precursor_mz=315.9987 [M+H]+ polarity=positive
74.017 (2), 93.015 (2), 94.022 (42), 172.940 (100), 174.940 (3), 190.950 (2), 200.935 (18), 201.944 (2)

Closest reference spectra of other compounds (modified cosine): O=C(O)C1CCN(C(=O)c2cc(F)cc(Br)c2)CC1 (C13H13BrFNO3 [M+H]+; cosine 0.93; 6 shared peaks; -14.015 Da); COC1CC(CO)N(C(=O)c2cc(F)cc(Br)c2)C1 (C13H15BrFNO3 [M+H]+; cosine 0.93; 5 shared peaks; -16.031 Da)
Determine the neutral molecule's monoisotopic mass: 314.9906
MolecularFormula: C12H11BrFNO3
Fragment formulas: 200.935 C7H3BrFO+; 172.940 C6H3BrF+; 94.022 C6H3F+
Neutral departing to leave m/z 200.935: C5H9NO2
Contained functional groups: carboxylic acid; amide; benzene ring; pyrrolidine; aryl fluoride; aryl bromide
Resolved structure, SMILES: O=C(O)C1CCCN1C(=O)c1cc(F)cc(Br)c1
Instrument: Bruker timsTOF Pro 2
Energy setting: 60 eV
Collision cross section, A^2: 159.2
